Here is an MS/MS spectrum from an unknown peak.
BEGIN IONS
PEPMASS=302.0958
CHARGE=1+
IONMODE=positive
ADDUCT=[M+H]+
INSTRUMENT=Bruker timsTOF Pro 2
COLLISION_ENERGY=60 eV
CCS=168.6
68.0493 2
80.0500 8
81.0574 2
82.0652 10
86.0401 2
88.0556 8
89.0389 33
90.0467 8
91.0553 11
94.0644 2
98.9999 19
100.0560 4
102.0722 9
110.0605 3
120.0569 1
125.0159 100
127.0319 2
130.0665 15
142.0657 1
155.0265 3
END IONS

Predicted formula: C14H17ClFNO3. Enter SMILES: Cc1c(Cl)cccc1OCC(=O)N1CC(F)CC1CO.
